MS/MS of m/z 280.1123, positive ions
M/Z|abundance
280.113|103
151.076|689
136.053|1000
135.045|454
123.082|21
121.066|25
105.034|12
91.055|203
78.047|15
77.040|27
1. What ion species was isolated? [M+H]+
2. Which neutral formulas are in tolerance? C11H11F2N7 (+2.2 ppm), C11H22NO3PS (-2.8 ppm), C13H17N3O2S (+3.1 ppm), C15H18ClNO2 (+8.7 ppm); 25 CHNOPSFCl formulas within 10 ppm
3. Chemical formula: C13H17N3O2S
4. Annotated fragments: 151.076 C9H11O2+, 135.045 C8H7O2+, 91.055 C7H7+
5. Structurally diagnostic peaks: 91.055 = benzyl/tropylium, 77.040 = phenyl
6. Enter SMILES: CCc1nnc(NCc2cccc(OC)c2OC)s1
7. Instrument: Bruker timsTOF Pro 2
8. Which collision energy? 20/40/60 eV combined
9. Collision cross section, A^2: 162.6
